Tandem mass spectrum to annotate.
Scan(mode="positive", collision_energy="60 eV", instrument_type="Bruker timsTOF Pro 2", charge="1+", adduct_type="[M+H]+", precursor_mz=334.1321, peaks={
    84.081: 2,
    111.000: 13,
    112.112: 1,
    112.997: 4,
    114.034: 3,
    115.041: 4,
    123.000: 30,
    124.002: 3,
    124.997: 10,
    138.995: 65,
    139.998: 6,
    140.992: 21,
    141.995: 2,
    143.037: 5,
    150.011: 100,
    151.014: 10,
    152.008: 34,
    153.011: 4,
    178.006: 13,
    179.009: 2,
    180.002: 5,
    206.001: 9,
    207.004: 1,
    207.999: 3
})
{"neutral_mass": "333.1244", "precursor_ion": "C17H21ClN3O2+", "fragments": "178.006 C9H5ClNO+; 150.011 C8H5ClN+; 111.000 C6H4Cl+", "formula": "C17H20ClN3O2", "rdbe": "9", "groups": "amide, primary amine, benzene ring, piperidine, aryl chloride", "smiles": "CC(N)C1CCCN(C(=O)c2ncoc2-c2ccccc2Cl)C1"}
